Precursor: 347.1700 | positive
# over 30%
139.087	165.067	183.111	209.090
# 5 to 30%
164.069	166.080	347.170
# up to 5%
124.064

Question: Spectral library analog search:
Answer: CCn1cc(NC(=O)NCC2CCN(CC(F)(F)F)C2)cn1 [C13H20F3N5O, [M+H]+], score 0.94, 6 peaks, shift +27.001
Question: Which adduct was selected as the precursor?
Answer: [M+H]+
Question: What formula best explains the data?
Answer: C15H21F3N4O2
Question: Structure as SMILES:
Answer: COc1ncc(C)cc1NC(=O)NCC1CCN(CC(F)(F)F)C1
Question: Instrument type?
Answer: Bruker timsTOF Pro 2
Question: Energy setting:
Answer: 20 eV
Question: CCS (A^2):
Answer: 177.3
